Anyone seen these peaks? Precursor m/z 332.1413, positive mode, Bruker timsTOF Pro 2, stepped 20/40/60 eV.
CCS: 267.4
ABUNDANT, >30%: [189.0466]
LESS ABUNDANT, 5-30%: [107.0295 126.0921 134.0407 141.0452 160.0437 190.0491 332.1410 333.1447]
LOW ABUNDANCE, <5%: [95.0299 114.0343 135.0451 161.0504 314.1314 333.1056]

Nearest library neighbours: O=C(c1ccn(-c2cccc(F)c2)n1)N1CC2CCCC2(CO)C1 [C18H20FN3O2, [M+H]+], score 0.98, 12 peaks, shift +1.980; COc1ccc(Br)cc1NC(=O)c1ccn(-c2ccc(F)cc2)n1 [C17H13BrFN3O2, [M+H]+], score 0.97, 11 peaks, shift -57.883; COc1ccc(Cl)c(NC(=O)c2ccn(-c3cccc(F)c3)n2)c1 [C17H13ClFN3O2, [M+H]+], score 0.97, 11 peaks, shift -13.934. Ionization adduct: [M+H]+. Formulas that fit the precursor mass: C9H25N5O4S2 (-2.3 ppm), C17H18FN3O3 (+2.4 ppm), C10H21N9S2 (-6.4 ppm), C14H22FN3O3S (-7.8 ppm), C22H18FNO (-9.7 ppm); 56 CHNOPSFCl formulas within 10 ppm. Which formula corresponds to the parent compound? C17H18FN3O3. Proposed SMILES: CC1CC(C(=O)O)CCN1C(=O)c1ccn(-c2ccc(F)cc2)n1. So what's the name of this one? rac-(2R,4R)-1-[1-(4-fluorophenyl)-1H-pyrazole-3-carbonyl]-2-methylpiperidine-4-carboxylic acid.
